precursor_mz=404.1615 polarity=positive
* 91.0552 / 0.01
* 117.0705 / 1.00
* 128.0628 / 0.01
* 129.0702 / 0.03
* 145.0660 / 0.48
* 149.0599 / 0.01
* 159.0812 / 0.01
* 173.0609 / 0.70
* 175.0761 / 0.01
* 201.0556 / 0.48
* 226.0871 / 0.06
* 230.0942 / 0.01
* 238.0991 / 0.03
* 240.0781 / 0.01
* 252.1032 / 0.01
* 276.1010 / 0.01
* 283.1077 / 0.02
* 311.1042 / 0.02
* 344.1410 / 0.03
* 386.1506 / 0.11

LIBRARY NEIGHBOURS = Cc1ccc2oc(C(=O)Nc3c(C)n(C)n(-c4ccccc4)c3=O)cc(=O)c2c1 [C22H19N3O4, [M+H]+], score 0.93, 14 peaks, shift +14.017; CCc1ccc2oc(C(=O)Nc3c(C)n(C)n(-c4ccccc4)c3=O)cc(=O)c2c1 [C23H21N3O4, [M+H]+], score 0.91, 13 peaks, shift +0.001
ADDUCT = [M+H]+
FORMULA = C23H21N3O4
FRAGMENTS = 173.0609 C11H9O2+, 145.0660 C10H9O+, 117.0705 C9H9+
SMILES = c1(=O)c(NC(=O)c2cc(=O)c3c(C)cc(C)cc3o2)c(C)n(C)n1-c1ccccc1
NAME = N-(1,5-dimethyl-3-oxo-2-phenyl-2,3-dihydro-1H-pyrazol-4-yl)-5,7-dimethyl-4-oxo-4H-chromene-2-carboxamide
INSTRUMENT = Bruker timsTOF Pro 2
COLLISION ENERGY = 40 eV
CCS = 204.3
